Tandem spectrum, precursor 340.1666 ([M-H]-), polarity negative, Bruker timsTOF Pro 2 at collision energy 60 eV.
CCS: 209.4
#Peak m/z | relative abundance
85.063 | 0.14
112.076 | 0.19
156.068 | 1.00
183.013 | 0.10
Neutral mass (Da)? 341.1739. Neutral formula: C19H23N3O3. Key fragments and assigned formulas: 156.068 C7H10NO3-; 112.076 C6H10NO-. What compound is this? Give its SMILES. O=C(O)CC1CN(Cc2cc(-c3ccccc3)n[nH]2)C2(CCC2)CO1. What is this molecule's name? 2-{5-[(3-phenyl-1H-pyrazol-5-yl)methyl]-8-oxa-5-azaspiro[3.5]nonan-7-yl}acetic acid.
